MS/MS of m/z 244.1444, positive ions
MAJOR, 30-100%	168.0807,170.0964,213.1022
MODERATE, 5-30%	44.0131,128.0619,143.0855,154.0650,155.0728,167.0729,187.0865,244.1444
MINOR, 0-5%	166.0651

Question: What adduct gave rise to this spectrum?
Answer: [M+H]+
Question: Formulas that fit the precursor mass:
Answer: C14H17N3O (-0.2 ppm), C6H19ClFN7 (-1.3 ppm), C11H18FN3O2 (-4.9 ppm)
Question: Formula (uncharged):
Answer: C14H17N3O
Question: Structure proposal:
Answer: CNC1CCc2[nH]c3ccc(C(N)=O)cc3c2C1
Question: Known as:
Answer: Frovatriptan
Question: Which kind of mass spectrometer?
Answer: Orbitrap ID-X, MSn scans merged into one pseudo-MS2
Question: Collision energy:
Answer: merged NCE 15/20/40/60
